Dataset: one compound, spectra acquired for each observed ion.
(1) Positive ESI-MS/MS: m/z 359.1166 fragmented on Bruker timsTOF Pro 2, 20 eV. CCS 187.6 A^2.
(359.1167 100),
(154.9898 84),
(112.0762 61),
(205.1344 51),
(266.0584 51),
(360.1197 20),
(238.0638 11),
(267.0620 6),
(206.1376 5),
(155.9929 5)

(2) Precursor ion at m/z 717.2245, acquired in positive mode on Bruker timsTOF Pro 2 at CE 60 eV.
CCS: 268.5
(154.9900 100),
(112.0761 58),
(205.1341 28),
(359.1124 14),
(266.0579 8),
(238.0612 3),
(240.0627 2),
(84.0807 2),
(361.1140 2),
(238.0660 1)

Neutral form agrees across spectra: 358.1093 from 359.1166 as [M+H]+, 358.1086 from 717.2245 as [2M+H]+.
1. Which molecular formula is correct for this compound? C19H19ClN2O3
2. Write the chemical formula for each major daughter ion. from the [M+H]+ precursor, 266.0584 C13H13ClNO3+; 238.0638 C12H13ClNO2+; 205.1344 C12H17N2O+; 154.9898 C7H4ClO2+; 112.0762 C6H10NO+
3. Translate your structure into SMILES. O=C(Nc1ccccc1)C1CCN(C(=O)c2ccc(O)c(Cl)c2)CC1
